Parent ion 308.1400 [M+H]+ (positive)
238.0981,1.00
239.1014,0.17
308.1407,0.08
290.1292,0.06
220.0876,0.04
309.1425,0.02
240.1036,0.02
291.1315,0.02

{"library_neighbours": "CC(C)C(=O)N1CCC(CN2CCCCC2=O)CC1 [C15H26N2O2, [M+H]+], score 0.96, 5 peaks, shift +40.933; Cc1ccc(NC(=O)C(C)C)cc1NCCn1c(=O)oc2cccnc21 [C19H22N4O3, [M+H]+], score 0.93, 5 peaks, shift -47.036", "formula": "C18H17N3O2", "neutral_losses": "H2O (water) to 290.1292", "smiles": "CC(C)C(=O)Nc1ccccc1-c1nc2ccccc2[nH]c1=O", "instrument": "Bruker timsTOF Pro 2", "collision_energy": "20 eV", "ccs": "169.1"}
